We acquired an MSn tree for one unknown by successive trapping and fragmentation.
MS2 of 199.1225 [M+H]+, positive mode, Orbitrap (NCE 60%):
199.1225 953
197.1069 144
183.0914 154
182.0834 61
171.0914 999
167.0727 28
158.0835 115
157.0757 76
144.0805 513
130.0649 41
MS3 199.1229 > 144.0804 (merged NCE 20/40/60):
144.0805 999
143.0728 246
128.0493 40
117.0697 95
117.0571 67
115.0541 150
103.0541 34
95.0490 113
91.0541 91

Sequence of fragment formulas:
C13H15N2+ -(C3H5N)-> C10H10N+
Q: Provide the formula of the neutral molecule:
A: C13H14N2
Q: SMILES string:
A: Nc1c2c(nc3ccccc13)CCCC2
Q: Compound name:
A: Tacrine
